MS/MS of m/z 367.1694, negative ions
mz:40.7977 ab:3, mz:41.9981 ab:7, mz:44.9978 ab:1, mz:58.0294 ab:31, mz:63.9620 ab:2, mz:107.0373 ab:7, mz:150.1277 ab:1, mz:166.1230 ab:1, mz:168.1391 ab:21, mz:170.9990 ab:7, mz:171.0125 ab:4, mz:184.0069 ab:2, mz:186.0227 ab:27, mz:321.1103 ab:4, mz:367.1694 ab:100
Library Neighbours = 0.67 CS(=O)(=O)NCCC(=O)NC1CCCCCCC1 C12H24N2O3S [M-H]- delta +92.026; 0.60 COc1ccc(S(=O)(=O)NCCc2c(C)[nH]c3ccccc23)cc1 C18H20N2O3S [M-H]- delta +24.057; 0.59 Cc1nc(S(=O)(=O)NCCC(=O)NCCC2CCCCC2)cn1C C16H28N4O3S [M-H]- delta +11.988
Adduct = [M-H]-
Neutral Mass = 368.1770
Formula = C18H28N2O4S
Fragments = 186.0227 C7H8NO3S-, 168.1391 C10H18NO-, 58.0294 C2H4NO-
Diagnostic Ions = 41.9981 = cyanate
Groups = amide; methoxy; sulfonamide; benzene ring; long alkyl chain
Smiles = COc1ccc(S(=O)(=O)NCCC(=O)NC2CCCCCCC2)cc1
Instrument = Orbitrap ID-X
Collision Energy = NCE 20/45/60 merged
